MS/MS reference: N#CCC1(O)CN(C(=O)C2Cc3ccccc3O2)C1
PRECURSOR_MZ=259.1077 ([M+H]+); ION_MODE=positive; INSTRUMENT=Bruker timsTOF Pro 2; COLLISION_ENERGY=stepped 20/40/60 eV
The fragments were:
INTENSE (> 30 %): 91.055 [C7H7+] 113.072 [C5H9N2O+] 119.050 [C8H7O+]
MODERATE (5–30 %): 95.061 [C5H7N2+] 259.108 [C14H15N2O3+]
FAINT (≤ 5 %): 82.029 [C4H4NO+] 103.055 [C8H7+] 139.051 [C6H7N2O2+]
